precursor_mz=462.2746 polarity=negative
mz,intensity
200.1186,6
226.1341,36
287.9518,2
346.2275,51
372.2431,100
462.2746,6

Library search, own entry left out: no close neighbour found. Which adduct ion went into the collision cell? [M-H]-. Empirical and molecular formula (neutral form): C28H37N3O3. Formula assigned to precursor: C28H36N3O3-. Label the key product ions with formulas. 372.2431 C25H30N3-; 346.2275 C23H28N3-; 226.1341 C14H16N3-; 200.1186 C12H14N3-. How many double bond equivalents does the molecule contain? 12. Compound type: Organoheterocyclic compounds > Benzimidazoles. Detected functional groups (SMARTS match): carboxylic acid, tertiary amine, benzene ring, piperidine, imidazole. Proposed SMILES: CCOCCn1c(C2CCN(CCc3ccc(C(C)(C)C(=O)O)cc3)CC2)nc2ccccc21. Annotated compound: Bilastine. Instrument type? Orbitrap ID-X. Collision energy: 20% (normalized).
